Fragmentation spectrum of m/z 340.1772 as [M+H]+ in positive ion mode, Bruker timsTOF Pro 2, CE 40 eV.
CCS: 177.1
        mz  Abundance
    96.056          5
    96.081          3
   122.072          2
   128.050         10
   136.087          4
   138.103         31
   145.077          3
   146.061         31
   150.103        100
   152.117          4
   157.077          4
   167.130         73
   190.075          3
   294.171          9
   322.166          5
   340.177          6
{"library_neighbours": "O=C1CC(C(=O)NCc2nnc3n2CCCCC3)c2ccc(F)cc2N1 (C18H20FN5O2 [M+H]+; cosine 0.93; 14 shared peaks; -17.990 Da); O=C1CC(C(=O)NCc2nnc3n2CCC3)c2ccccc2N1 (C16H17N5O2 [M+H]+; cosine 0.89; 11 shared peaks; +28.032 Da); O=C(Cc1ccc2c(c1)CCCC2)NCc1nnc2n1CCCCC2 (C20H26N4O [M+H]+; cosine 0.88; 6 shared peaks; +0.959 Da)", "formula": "C18H21N5O2", "fragments": "167.130 C8H15N4+, 150.103 C8H12N3+, 146.061 C9H8NO+, 138.103 C7H12N3+, 128.050 C9H6N+", "groups": "amide; lactam; benzene ring", "smiles": "C1CCCc2nnc(CNC(=O)C3CC(=O)Nc4ccccc43)n2C1"}
